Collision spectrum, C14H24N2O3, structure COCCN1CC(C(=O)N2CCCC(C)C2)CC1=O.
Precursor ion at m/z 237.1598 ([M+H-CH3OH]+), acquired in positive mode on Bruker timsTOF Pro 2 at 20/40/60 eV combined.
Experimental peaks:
S (above 30% of base peak): [110.060 / 237.160]
M (5-30%): [82.065 / 208.133]
W (below 5%): [112.113 / 154.123 / 194.119]
